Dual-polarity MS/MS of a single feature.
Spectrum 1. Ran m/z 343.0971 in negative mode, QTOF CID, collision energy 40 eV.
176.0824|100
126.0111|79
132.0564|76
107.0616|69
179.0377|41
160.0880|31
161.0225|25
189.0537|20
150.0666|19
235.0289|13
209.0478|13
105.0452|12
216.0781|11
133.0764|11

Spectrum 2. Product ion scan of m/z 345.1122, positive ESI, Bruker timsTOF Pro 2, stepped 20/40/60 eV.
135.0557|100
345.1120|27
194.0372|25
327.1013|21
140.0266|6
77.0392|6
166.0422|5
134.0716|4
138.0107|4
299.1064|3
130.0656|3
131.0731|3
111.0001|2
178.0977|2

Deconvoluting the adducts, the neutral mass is 344.1044 from 343.0971 as [M-H]-; 344.1049 from 345.1122 as [M+H]+.
1. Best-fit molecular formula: C17H17ClN4O2
2. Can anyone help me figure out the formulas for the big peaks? from the [M+H]+ precursor, 327.1013 C17H16ClN4O+, 194.0372 C10H9ClNO+, 140.0266 C7H7ClN+, 135.0557 C7H7N2O+, 77.0392 C6H5+
3. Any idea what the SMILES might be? O=C(NC1CCN(c2cccc(Cl)c2)C1=O)c1n[nH]c2c1CCC2
4. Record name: N-[1-(3-chlorophenyl)-2-oxopyrrolidin-3-yl]-1H,4H,5H,6H-cyclopenta[c]pyrazole-3-carboxamide
